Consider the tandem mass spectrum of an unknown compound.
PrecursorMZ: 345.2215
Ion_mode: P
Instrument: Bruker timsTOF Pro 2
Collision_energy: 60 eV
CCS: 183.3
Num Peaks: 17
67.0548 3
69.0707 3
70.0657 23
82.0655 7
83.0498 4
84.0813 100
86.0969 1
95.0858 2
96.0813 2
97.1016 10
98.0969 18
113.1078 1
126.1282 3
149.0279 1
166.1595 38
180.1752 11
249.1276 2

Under [M+H]+, neutral M equals 345.2215 - 1.0073 = 344.2142 Da.
Mass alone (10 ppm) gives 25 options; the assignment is C17H32N2O3S, error +2.5 ppm, RDBE 3.
Breaking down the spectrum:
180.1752 C12H22N+, loss of C5H11NO3S
166.1595 C11H20N+, loss of C6H13NO3S
98.0969 C6H12N+, loss of C11H21NO3S
97.1016 C7H13+, loss of C10H20N2O3S
84.0813 C5H10N+, loss of C12H23NO3S
83.0498 C5H7O+, loss of C12H26N2O2S
82.0655 C5H8N+, loss of C12H25NO3S
70.0657 C4H8N+, loss of C13H25NO3S; pyrrolinium (proline/pyrrolidine immonium)
69.0707 C5H9+, loss of C12H24N2O3S
Structural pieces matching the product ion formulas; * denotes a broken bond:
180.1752 *CC1CCCN1CC1CCCCC1
166.1595 *C1CCCN1CC1CCCCC1
98.0969 *CC1CCCN1C*
97.1016 *CC1CCCCC1
The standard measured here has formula C17H32N2O3S and structure O=S(=O)(CC1CCOC1)NCC1CCCN1CC1CCCCC1.
